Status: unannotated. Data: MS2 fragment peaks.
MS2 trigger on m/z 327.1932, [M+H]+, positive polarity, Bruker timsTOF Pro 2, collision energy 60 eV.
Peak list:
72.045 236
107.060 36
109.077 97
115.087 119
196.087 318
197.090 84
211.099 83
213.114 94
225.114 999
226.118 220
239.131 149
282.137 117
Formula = C17H22N6O
Smiles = CN(C)C(=O)NCCNc1nc(-c2ccncc2)nc2c1CCC2
